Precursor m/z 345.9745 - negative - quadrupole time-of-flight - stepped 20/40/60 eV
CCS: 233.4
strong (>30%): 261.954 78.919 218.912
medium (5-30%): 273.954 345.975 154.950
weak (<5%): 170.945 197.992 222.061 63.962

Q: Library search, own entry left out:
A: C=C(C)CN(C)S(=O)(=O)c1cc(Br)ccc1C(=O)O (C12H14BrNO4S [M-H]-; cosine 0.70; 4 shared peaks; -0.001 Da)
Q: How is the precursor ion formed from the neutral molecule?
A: [M-H]-
Q: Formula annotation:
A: C12H14BrNO4S
Q: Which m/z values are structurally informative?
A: 78.919 = bromide
Q: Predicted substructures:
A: carboxylic acid, sulfonamide, benzene ring, aryl bromide
Q: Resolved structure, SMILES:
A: C1(N(CC)S(=O)(=O)c2ccc(C(=O)O)cc2Br)CC1
